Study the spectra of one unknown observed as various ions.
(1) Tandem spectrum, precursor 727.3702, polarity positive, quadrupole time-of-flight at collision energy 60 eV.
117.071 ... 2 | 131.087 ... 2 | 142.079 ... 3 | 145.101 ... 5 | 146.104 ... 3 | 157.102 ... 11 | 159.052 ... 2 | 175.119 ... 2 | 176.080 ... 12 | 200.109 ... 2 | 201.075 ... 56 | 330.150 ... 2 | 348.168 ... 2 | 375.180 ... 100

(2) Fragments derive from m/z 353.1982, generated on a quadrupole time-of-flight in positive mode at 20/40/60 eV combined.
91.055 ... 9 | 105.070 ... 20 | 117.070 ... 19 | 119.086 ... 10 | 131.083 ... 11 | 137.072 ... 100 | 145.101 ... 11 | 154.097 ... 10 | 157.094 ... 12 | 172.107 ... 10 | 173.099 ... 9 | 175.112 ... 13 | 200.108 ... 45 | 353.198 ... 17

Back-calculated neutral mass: 352.1905 from 727.3702 as [2M+Na]+; 352.1909 from 353.1982 as [M+H]+.
Q: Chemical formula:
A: C20H24N4O2
Q: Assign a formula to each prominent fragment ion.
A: from the [2M+Na]+ precursor, 375.180 C20H24N4NaO2+; 201.075 C8H10N4NaO+; 157.102 C12H13+; 145.101 C11H13+
Q: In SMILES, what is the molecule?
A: Cc1ccc(C2(c3noc(-c4cc(C(C)C)[nH]n4)n3)CCOCC2)cc1
Q: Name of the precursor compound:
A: 3-[4-(4-methylphenyl)oxan-4-yl]-5-[5-(propan-2-yl)-1H-pyrazol-3-yl]-1,2,4-oxadiazole
